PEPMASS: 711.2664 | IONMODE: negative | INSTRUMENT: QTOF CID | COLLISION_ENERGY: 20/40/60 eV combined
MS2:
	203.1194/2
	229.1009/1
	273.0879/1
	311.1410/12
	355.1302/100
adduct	[2M-H]-
formula	C19H20N2O5
precursor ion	C38H39N4O10-
fragments	355.1302 C19H19N2O5-; 311.1410 C18H19N2O3-
groups	carboxylic acid; amide; benzene ring; piperidine; furan
smiles	c1(C(=O)Nc2ccc(C(=O)N3CCC(C(=O)O)CC3)cc2)ccc(C)o1
